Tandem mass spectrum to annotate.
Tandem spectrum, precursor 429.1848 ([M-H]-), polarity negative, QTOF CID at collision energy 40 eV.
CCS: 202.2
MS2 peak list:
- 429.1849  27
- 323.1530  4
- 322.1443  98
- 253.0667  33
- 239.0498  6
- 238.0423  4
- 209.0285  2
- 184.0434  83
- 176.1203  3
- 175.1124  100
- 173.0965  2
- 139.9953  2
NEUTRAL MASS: 430.1926
PRECURSOR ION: C23H29N2O4S-
FRAGMENTS: 239.0498 C10H11N2O3S-; 184.0434 C8H10NO2S-; 176.1203 C12H16O-; 175.1124 C12H15O-
FORMULA: C23H30N2O4S
RDBE: 10
GROUPS: amide, sulfonamide, benzene ring
SMILES: Cc1ccc(C2(C(=O)NC(C)c3ccc(S(=O)(=O)N(C)C)cc3)CCOCC2)cc1
